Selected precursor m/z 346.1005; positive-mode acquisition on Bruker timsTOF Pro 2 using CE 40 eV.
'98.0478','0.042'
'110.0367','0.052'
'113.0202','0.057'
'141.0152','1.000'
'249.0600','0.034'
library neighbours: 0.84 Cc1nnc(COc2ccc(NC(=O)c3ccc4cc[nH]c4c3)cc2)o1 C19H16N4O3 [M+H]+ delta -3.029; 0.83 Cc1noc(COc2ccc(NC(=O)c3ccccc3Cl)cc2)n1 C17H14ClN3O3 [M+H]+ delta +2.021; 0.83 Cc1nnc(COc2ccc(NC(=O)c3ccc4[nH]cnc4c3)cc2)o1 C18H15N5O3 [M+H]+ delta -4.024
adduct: [M+H]+
formula: C17H13F2N3O3
fragments: 249.0600 C13H9F2NO2+; 141.0152 C7H3F2O+; 113.0202 C6H3F2+; 98.0478 C4H6N2O+
smiles: Cc1noc(COc2ccc(NC(=O)c3cc(F)ccc3F)cc2)n1
